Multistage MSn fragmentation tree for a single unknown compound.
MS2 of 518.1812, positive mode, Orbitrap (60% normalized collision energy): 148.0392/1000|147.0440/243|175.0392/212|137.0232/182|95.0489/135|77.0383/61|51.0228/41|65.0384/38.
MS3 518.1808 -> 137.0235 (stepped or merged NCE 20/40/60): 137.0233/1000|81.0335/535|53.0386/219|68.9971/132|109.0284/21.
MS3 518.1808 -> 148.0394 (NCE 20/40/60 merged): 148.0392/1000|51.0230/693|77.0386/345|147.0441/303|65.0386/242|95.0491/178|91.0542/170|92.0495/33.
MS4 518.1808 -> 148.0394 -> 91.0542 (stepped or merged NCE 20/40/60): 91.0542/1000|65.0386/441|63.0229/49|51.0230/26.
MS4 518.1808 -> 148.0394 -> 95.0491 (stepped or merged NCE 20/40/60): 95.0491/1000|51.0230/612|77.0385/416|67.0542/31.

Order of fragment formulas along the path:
C29H28NO8+ -(C22H23NO5)-> C7H5O3+
C29H28NO8+ -(C21H22O6)-> C8H6NO2+
Question: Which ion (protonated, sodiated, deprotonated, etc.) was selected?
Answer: [M+H]+
Question: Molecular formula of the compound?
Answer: C29H27NO8
Question: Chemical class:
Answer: Benzophenones
Question: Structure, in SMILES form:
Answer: O=C(O)CCc1cc(C(=O)c2ccc(OC3CCCC3)cc2O)ccc1OCc1ccc2c(=O)[nH]oc2c1
